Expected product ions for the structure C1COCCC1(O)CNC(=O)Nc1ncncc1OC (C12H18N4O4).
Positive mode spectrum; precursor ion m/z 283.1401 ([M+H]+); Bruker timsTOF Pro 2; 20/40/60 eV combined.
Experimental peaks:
126.067 : 100.0 <C5H8N3O+>
111.043 : 60.5 <C6H7O2+>
265.130 : 55.8 <C12H17N4O3+>
152.046 : 29.6 <C6H6N3O2+>
97.065 : 26.3 <C6H9O+>
169.073 : 18.4 <C6H9N4O2+>
114.092 : 15.6 <C6H12NO+>
235.120 : 14.2 <C11H15N4O2+>
83.048 : 14.0 <C5H7O+>
109.040 : 7.2 <C5H5N2O+>
96.082 : 3.5 <C6H10N+>
79.029 : 3.0 <C4H3N2+>
79.055 : 2.4 <C6H7+>
283.140 : 2.1 <C12H19N4O4+>
247.120 : 2.0 <C12H15N4O2+>
